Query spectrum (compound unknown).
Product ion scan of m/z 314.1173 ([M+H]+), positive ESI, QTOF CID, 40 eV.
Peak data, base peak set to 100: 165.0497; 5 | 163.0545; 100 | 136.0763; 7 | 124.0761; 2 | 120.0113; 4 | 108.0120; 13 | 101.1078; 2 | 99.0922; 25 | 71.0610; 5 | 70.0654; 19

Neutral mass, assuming [M+H]+: 314.1173 - 1.0073 = 313.1100 Da.
Taking C13H19N3O4S from the 47 candidates at 10 ppm (+1.3 ppm error, RDBE 6).
Peak-by-peak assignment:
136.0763 C8H10NO+, loss of C5H10N2O3S
108.0120 C2H6NO2S+, loss of C11H14N2O2
99.0922 C5H11N2+, loss of C8H9NO4S
71.0610 C3H7N2+, loss of C10H13NO4S
70.0654 C4H8N+, loss of C9H12N2O4S
Compound: N-(4-methoxyphenyl)-2-(6-methyl-1,1-dioxo-1lambda6,2,6-thiadiazinan-2-yl)acetamide. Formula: C13H19N3O4S. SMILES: COc1ccc(NC(=O)CN2CCCN(C)S2(=O)=O)cc1.
